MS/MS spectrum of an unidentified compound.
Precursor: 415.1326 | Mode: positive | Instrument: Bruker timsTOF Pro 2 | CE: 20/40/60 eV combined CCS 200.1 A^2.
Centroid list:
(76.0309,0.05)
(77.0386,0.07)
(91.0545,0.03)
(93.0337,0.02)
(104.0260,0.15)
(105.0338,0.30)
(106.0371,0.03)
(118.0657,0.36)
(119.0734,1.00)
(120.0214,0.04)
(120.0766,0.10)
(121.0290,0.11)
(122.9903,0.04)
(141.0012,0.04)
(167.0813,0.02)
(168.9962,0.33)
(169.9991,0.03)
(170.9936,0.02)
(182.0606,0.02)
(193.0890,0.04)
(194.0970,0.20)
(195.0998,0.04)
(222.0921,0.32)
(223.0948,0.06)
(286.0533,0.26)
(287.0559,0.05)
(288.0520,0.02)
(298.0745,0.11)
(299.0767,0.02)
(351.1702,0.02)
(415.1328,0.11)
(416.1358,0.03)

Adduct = [M+H]+
Formula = C21H22N2O5S
Name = 2-oxo-2-(pyrrolidin-1-yl)ethyl 3-(2,3-dihydro-1H-indole-1-sulfonyl)benzoate
Smiles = C1CN(S(=O)(=O)c2cccc(C(=O)OCC(=O)N3CCCC3)c2)c2ccccc21
